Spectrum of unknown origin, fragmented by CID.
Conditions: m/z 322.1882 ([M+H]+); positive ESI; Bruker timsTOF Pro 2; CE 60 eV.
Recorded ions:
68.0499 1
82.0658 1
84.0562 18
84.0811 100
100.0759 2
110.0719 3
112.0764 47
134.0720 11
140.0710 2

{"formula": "C15H23N5O3", "smiles": "COC1CC(c2nc(C)n[nH]2)N(C(=O)CN2CCCCC2=O)C1", "name": "1-{2-[(2S,4R)-4-methoxy-2-(3-methyl-1H-1,2,4-triazol-5-yl)pyrrolidin-1-yl]-2-oxoethyl}piperidin-2-one"}
